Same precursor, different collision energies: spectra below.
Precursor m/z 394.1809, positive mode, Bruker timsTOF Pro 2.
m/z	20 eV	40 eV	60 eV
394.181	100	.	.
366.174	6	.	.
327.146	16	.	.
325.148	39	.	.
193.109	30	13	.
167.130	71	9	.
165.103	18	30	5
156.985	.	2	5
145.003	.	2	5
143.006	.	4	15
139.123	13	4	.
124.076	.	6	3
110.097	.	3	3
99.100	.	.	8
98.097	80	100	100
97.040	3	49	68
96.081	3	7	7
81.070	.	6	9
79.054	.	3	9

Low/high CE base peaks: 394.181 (C19H26ClFN5O+) / 98.097 (C6H12N+).
1. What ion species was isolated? [M+H]+
2. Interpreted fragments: 325.148 C17H23ClFN2O+; 193.109 C9H13N4O+; 167.130 C8H15N4+; 139.123 C8H15N2+; 98.097 C6H12N+; 97.040 C4H5N2O+
3. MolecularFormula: C19H25ClFN5O
4. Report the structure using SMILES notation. N(CC(C)(C)c1ccc(F)cc1Cl)C(=O)N1CCC(Cn2ccnn2)CC1
